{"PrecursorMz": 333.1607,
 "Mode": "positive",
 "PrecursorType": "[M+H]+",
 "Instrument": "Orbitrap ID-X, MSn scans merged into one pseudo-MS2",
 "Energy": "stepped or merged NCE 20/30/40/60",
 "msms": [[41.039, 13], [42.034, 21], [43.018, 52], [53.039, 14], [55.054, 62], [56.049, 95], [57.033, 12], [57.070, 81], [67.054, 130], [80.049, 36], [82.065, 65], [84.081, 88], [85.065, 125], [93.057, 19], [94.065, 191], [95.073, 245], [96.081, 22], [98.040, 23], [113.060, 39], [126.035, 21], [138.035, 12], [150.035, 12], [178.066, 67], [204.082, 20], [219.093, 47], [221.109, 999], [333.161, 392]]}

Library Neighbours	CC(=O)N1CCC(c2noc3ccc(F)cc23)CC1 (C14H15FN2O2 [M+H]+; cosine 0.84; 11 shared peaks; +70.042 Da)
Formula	C18H21FN2O3
Fragments	221.109 C12H14FN2O+, 95.073 C6H9N+, 94.065 C6H8N+
Smiles	O=C(C1CCCOC1)N1CCC(c2noc3cc(F)ccc23)CC1
